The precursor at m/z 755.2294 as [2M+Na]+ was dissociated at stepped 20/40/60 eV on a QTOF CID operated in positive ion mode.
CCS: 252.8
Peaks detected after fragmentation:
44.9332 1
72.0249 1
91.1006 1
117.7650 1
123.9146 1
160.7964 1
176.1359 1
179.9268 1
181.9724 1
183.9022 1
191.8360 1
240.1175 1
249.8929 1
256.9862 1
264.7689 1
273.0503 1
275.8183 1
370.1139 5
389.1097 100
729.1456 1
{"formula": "C18H20F2N2O2S", "smiles": "O=C(CCc1ccc(OC(F)F)cc1)N1CCC(c2nccs2)CC1"}
